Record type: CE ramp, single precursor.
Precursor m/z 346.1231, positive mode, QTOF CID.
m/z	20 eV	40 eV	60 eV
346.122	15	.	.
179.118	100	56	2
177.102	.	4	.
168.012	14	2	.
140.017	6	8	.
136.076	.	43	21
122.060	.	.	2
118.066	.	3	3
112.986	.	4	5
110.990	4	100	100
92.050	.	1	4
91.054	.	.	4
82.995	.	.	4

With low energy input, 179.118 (C10H15N2O+) is the prominent product ion; with high energy input, 110.990 (C5H3OS+) is.
1. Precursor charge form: [M+H]+
2. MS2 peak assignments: 179.118 C10H15N2O+, 168.012 C7H6NO2S+, 136.076 C8H10NO+, 110.990 C5H3OS+
3. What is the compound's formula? C17H19N3O3S
4. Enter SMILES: C(=O)(CNC(=O)c1cccs1)N1CCN(c2ccccc2O)CC1
